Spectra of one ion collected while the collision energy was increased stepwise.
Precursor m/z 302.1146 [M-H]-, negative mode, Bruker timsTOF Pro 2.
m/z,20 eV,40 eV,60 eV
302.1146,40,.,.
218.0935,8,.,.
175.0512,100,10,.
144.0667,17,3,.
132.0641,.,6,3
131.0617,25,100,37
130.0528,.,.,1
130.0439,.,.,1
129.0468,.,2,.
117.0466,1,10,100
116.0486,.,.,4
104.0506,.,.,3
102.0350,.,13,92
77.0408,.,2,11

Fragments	144.0667 C6H10NO3-, 131.0617 C8H7N2-, 117.0466 C7H5N2-, 102.0350 C7H4N-, 77.0408 C6H5-
Formula	C15H17N3O4
Smiles	O=C(O)CC1CN(C(=O)Cn2ncc3ccccc32)CCO1
